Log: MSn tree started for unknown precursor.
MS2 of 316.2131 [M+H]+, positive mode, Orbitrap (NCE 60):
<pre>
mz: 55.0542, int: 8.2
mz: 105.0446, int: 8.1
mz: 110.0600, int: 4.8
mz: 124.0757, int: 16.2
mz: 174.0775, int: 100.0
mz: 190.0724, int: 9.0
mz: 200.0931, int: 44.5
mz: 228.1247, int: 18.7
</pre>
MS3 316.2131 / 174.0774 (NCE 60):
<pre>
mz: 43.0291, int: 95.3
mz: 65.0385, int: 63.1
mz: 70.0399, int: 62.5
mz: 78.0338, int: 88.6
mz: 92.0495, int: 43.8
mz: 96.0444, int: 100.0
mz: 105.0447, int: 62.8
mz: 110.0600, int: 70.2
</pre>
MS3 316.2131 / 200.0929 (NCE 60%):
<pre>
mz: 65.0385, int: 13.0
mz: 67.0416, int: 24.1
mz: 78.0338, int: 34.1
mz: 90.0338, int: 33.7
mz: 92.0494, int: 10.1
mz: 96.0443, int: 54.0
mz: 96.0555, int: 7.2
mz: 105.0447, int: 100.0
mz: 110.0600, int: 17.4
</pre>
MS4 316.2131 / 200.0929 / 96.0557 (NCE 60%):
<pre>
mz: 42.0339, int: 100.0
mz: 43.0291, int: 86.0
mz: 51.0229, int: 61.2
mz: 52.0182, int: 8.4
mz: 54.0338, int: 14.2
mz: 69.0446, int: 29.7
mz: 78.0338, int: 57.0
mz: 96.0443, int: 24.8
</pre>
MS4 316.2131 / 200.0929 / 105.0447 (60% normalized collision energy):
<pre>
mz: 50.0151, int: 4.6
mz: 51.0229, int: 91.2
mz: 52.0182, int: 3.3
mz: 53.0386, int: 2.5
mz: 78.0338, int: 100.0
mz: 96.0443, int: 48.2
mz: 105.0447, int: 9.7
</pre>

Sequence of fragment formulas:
C17H26N5O+, minus C9H18O gives C8H8N5+
C17H26N5O+, minus C7H16O gives C10H10N5+, minus C4H5N3 gives C6H5N2+
{"formula": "C17H25N5O", "smiles": "C1CC(OC)CCN1c1nnc(-c2ccccn2)n1CC(C)C"}
